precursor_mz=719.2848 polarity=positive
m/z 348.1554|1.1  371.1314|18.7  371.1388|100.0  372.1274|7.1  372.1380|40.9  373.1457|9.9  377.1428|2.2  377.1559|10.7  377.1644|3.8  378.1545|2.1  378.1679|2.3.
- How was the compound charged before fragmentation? [2M+Na]+
- Which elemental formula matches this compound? C21H20N2O3
- Instrument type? Bruker timsTOF Pro 2
- Energy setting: 20 eV
- Collision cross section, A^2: 250.1
